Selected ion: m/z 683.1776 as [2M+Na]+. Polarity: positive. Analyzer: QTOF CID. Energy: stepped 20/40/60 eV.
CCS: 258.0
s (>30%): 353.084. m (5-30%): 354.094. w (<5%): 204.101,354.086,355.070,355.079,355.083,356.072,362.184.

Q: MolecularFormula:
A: C16H15FN4OS
